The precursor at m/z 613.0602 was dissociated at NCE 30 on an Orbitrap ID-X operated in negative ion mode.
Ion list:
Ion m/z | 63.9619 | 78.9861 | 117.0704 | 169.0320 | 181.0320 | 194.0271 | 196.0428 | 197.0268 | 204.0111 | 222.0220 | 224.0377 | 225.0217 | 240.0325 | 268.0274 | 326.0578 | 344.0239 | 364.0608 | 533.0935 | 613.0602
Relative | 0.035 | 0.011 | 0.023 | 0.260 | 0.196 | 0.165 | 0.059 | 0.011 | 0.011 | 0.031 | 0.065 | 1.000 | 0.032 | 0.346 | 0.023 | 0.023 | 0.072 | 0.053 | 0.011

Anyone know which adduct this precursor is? [M-H]-
What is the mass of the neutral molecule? 614.0681
Looking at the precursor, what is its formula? C29H23Cl2N2O7S-
Deduce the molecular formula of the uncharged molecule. C29H24Cl2N2O7S
Any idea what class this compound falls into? Organic acids and derivatives > Carboxylic acids and derivatives > Amino acids, peptides, and analogues
What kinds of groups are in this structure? carboxylic acid, amide, sulfone, benzene ring, furan, aryl chloride
What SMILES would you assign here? CS(=O)(=O)c1cccc(CC(NC(=O)c2c(Cl)cc3c(c2Cl)CCN(C(=O)c2ccc4ccoc4c2)C3)C(=O)O)c1
Chemical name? Lifitegrast
